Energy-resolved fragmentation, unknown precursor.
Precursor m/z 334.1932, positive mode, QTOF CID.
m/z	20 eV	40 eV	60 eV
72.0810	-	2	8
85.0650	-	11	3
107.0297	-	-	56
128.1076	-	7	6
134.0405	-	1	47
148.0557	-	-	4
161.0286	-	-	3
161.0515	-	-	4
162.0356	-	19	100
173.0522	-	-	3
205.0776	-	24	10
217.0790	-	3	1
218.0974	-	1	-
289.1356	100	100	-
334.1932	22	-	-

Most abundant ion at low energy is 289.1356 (C16H18FN2O2+); at high energy it is 162.0356 (C9H5FNO+).
1. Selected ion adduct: [M+H]+
2. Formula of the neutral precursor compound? C18H24FN3O2
3. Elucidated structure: CN(C)CCN(CC1CCCO1)C(=O)c1cc2c(F)cccc2[nH]1
4. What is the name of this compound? N-[2-(dimethylamino)ethyl]-4-fluoro-N-[(oxolan-2-yl)methyl]-1H-indole-2-carboxamide
